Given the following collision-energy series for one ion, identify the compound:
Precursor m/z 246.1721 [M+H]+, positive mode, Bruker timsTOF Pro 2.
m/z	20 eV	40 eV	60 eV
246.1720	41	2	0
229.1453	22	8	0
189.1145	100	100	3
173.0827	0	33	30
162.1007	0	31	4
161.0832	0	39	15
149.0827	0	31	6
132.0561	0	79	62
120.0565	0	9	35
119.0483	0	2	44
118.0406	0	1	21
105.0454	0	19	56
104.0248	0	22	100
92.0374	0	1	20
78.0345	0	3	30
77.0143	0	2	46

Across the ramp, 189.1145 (C10H13N4+) is the base peak at the low end and 104.0248 (C5H2N3+) at the high end.
Formula: C13H19N5
Smiles: CCc1nc(C#N)cc(N2CC(C)NC(C)C2)n1
